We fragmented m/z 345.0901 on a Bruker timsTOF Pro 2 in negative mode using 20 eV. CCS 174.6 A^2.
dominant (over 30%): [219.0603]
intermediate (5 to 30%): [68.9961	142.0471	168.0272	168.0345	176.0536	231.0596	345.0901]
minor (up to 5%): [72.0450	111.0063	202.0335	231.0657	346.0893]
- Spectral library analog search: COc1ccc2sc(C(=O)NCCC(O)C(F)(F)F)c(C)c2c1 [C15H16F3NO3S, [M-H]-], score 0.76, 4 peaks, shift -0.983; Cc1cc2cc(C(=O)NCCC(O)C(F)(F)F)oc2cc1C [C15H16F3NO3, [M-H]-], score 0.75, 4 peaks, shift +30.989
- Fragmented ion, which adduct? [M-H]-
- Formula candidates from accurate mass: C14H20Cl2N4O2 (+3.0 ppm), C15H17F3N2O2S (+3.2 ppm), C15H12F2N6O2 (-4.6 ppm), C13H25F2O2PS2 (-8.1 ppm); 97 CHNOPSFCl formulas within 10 ppm
- Formula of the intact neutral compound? C15H17F3N2O2S
- Top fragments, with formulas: 231.0596 C12H11N2OS-, 219.0603 C11H11N2OS-, 176.0536 C10H10NS-
- RDB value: 7
- Present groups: alcohol, urea, benzene ring, thiophene, trifluoromethyl
- Proposed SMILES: CC(NC(=O)NCCC(O)C(F)(F)F)c1csc2ccccc12
